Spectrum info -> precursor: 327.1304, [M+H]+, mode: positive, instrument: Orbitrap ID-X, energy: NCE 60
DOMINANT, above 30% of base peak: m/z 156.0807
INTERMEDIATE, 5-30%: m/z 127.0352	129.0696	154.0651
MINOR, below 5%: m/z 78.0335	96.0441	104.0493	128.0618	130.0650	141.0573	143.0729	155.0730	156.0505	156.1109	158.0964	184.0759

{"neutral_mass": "326.1231", "fragments": "156.0807 C11H10N+; 155.0730 C11H9N+; 154.0651 C11H8N+; 127.0352 C7H5F2+", "formula": "C19H16F2N2O", "rdbe": "12", "smiles": "O=C(Cc1cccn1-c1ccccc1)NCc1cc(F)ccc1F", "name": "N-[(2,5-DIFLUOROPHENYL)METHYL]-2-(1-PHENYL-1H-PYRROL-2-YL)ACETAMIDE"}
